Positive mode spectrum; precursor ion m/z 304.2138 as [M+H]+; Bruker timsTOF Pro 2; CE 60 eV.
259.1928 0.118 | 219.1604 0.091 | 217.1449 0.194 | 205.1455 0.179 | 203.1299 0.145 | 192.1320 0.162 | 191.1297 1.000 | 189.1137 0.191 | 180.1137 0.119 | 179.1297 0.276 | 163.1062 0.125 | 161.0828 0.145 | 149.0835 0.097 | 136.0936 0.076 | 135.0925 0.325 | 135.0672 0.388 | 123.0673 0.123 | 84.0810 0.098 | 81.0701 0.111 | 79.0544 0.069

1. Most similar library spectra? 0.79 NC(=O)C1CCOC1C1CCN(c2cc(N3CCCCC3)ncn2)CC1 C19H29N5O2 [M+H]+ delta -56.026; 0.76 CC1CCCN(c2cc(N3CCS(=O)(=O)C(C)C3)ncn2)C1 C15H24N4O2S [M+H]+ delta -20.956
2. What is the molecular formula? C16H25N5O
3. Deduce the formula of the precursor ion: C16H26N5O+
4. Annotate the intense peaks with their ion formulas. 191.1297 C10H15N4+; 179.1297 C9H15N4+; 135.0672 C6H7N4+
5. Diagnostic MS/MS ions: 84.0810 = tetrahydropyridinium (piperidine type)
6. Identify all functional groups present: amide; piperidine; pyrimidine
7. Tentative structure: CC1CCC(C(N)=O)CN1c1cc(N2CCCCC2)ncn1
